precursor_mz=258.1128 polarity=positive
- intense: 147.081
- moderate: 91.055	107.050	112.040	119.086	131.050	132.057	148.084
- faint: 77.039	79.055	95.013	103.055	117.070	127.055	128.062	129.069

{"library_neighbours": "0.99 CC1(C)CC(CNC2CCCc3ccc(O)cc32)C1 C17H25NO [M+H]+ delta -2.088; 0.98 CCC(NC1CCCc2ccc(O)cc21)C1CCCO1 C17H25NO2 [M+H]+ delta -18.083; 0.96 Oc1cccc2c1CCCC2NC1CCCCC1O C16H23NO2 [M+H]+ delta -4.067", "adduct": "[M+H]+", "neutral_mass": "257.1052", "candidate_formulas": "C7H17ClFN5O2 (+0.2 ppm), C15H15NO3 (+1.3 ppm), C8H21ClN3O2P (-1.8 ppm), C8H12FN7O2 (+7.3 ppm); 20 CHNOPSFCl formulas within 10 ppm", "formula": "C15H15NO3", "rdbe": "9", "smiles": "O=C(NC1CCCc2c(O)cccc21)c1ccoc1", "instrument": "Bruker timsTOF Pro 2", "collision_energy": "stepped 20/40/60 eV", "ccs": "156.7"}
